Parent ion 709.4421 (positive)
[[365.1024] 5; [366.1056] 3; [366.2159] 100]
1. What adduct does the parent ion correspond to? [2M+Na]+
2. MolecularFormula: C20H29N3O2
3. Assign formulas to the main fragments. 366.2159 C20H29N3NaO2+
4. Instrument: Bruker timsTOF Pro 2
5. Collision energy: 40 eV
6. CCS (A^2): 260.5
